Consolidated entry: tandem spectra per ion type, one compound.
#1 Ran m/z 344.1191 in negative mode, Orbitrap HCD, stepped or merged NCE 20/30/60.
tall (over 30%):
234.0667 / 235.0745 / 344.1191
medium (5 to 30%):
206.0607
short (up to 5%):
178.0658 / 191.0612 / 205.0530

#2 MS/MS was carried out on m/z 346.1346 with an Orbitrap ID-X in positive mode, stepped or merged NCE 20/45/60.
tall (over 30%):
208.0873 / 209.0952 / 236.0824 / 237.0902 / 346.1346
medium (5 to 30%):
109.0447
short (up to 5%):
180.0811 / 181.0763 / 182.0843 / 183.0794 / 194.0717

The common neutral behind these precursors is 345.1264 from 344.1191 as [M-H]-; 345.1273 from 346.1346 as [M+H]+.
Q: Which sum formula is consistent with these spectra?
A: C21H16FN3O
Q: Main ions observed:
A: from the [M-H]- precursor, 235.0745 C14H9N3O-; 234.0667 C14H8N3O-
Q: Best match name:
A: LolCDE-IN-1
Q: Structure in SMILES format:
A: Fc1ccc(COc2cccc(-c3[nH]ncc3-c3ccncc3)c2)cc1
